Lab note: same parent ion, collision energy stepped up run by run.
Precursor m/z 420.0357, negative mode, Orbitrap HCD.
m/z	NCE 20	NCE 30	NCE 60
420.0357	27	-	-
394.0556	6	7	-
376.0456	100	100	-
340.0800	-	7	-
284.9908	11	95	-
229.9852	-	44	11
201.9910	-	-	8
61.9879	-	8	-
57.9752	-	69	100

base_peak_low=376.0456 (C21H14NO2S2-); base_peak_high=57.9752 (CNS-)
Ion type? [M-H]-. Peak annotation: 376.0456 C21H14NO2S2-; 57.9752 CNS-. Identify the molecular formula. C22H15NO4S2. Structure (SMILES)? O=C(O)c1ccc(-c2ccc(C=C3SC(=S)N(Cc4ccccc4)C3=O)o2)cc1. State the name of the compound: Leukadherin-1.
